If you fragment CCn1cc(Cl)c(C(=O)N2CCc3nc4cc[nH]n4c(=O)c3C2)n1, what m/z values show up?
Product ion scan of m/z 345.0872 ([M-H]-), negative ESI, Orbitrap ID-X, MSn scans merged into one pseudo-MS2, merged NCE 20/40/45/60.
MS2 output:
W, <5%: 172.0517 [C9H6N3O-] / 132.0566 [C7H6N3-] / 131.0376 [C5H8ClN2-] / 92.0254 / 65.9984
M, 5-30%: 187.0623 [C9H7N4O-] / 132.0454 / 106.0411 [C5H4N3-] / 65.0144 [C3HN2-] / 41.9982 [CNO-]
S, >30%: 345.0862 [C15H14ClN6O2-] / 160.0513 [C8H6N3O-]
